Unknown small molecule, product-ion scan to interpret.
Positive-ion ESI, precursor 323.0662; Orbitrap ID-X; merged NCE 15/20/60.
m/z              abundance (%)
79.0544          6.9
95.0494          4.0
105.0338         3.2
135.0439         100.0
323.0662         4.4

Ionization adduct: [M+H]+
Which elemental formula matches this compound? C15H12F2N2O2S
Any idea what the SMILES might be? Fc1cc(F)cc(NC(=S)NCc2ccc3c(c2)OCO3)c1
Which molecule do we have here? N-(1,3-benzodioxol-5-ylmethyl)-N'-(3,5-difluorophenyl)thiourea
